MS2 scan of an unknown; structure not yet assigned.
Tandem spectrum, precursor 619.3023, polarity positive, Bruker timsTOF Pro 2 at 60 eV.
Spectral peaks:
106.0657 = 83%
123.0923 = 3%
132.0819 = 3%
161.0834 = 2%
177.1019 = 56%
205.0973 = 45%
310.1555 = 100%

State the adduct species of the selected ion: [2M+H]+. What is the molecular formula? C18H19N3O2. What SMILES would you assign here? N1(c2ccccc2)CC(C(=O)NCc2ccc(C)nc2)CC1=O.
